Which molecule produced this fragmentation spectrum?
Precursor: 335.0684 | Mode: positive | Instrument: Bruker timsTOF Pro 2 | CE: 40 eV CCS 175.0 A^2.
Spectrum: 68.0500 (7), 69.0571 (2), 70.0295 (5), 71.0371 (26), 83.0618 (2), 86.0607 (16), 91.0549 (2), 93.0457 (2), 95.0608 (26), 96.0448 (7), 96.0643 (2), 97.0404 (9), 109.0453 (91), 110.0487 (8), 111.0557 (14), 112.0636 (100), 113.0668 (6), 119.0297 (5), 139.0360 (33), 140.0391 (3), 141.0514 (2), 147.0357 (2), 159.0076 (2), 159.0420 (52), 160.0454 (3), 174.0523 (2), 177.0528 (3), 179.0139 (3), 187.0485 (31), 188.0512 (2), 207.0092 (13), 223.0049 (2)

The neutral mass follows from [M+H]+ as 335.0684 - 1.0073 = 334.0611 Da.
Elemental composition C13H13F3N2O3S (+3.7 ppm, RDBE 7), picked from 106 formulas within 10 ppm.
Annotated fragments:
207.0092 C8H6F3OS+, loss of C5H8N2O2
159.0420 C8H6F3+, loss of C5H8N2O3S
112.0636 C5H8N2O+, loss of C8H6F3O2S
111.0557 C5H7N2O+, loss of C8H7F3O2S
96.0448 C5H6NO+, loss of C8H8F3NO2S
95.0608 C5H7N2+, loss of C8H7F3O3S
68.0500 C4H6N+, loss of C9H8F3NO3S
Formula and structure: C13H13F3N2O3S; Cc1noc(NS(=O)(=O)c2ccc(CC(F)(F)F)cc2)c1C
